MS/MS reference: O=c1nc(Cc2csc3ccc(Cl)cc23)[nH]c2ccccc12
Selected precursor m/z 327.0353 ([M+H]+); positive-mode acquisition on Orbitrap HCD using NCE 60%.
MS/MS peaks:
BEGIN PEAKS
327.036 ... 45
275.040 ... 43
180.987 ... 1000
150.055 ... 39
132.044 ... 222
130.029 ... 133
129.045 ... 232
END PEAKS
